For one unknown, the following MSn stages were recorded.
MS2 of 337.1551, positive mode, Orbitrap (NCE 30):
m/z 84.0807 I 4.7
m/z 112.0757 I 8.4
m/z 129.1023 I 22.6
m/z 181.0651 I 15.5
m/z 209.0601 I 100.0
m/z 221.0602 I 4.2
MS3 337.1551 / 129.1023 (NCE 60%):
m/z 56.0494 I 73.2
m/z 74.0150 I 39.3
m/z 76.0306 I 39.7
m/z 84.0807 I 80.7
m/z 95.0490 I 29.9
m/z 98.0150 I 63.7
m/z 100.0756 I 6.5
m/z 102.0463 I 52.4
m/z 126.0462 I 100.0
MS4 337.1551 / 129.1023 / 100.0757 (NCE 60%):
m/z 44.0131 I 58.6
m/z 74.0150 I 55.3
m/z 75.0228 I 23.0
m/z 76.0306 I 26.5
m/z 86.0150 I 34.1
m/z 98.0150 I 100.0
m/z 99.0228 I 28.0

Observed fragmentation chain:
C20H21N2O3+, minus C14H8O2 gives C6H13N2O+, minus CH3N gives C5H10NO+
ADDUCT	[M+H]+
FORMULA	C20H20N2O3
SMILES	NC(=O)C1CCCN(C(=O)Cc2cc3c(ccc4ccccc43)o2)C1
